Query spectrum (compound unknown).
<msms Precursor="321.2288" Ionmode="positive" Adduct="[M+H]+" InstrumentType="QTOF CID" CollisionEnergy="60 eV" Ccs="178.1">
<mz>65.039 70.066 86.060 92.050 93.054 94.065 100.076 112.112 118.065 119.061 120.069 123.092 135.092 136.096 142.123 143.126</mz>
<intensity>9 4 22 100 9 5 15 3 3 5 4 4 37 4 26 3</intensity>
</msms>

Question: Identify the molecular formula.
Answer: C17H28N4O2
Question: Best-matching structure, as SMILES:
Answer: CCCCN1CCOCC1C(=O)NCc1cccnc1N(C)C
